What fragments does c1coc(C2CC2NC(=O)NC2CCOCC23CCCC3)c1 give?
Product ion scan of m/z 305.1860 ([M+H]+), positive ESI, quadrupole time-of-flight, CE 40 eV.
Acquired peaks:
77.0394|12[C6H5+] 79.0545|34[C6H7+] 81.0340|100[C5H5O+] 83.0492|13[C5H7O+] 93.0701|17[C7H9+]
95.0857|19[C7H11+] 96.0835|14 107.0499|18[C7H7O+] 109.1015|10[C8H13+] 121.1017|9[C9H13+]
124.0761|42[C7H10NO+] 139.1121|9[C9H15O+]
